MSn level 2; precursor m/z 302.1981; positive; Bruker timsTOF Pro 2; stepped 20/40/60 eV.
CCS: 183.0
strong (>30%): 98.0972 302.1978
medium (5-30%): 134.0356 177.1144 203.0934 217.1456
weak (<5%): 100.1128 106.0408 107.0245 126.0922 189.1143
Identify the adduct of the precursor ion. [M+H]+. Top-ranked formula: C16H23N5O. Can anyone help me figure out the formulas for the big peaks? 203.0934 C10H11N4O+, 177.1144 C9H13N4+, 126.0922 C7H12NO+, 100.1128 C6H14N+, 98.0972 C6H12N+. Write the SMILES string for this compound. CCN(CC(=O)Nc1ccc2nnc(C(C)C)n2c1)C1CC1. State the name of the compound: 2-[cyclopropyl(ethyl)amino]-N-[3-(propan-2-yl)-[1,2,4]triazolo[4,3-a]pyridin-6-yl]acetamide.
